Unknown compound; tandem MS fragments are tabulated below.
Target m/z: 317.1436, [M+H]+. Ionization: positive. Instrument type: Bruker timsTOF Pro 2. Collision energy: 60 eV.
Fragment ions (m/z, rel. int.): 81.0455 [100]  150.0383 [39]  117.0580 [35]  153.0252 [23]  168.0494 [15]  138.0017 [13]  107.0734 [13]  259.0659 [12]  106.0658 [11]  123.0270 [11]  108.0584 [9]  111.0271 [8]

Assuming [M+H]+, what neutral mass results? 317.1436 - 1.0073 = 316.1363 Da.
43 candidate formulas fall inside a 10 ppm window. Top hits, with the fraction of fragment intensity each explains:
C16H20N4OS +1.7 ppm, 100%
C13H21FN4O2S -1.9 ppm, 96%
C13H24N4OS2 -9.0 ppm, 96%
Most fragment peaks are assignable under C16H20N4OS, so it is kept (+1.7 ppm, RDBE 9).
Formulas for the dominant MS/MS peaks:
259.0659 C12H11N4OS+, loss of C4H10
107.0734 C7H9N+, loss of C9H12N3OS
106.0658 C7H8N+, loss of C9H13N3OS
81.0455 C4H5N2+, loss of C12H16N2OS
Structural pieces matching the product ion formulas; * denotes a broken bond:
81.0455 *Cc1ccn(*)n1
This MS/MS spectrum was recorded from CC(C)c1csc2nc(Cc3ccn(C(C)C)n3)[nH]c(=O)c12, which has the formula C16H20N4OS.
